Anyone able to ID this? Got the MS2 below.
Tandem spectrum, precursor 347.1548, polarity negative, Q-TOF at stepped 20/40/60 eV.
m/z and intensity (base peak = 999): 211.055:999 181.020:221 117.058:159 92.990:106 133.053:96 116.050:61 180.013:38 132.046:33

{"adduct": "[M-H]-", "neutral_mass": "348.1620", "precursor_ion": "C17H23N4O2S-", "fragments": "117.058 C8H7N-, 116.050 C8H6N-, 92.990 CH3NO2S-", "formula": "C17H24N4O2S", "rdbe": "8", "smiles": "CNS(=O)(=O)c1ccc2c(c1)CCN2Cc1c[nH]nc1C(C)(C)C"}
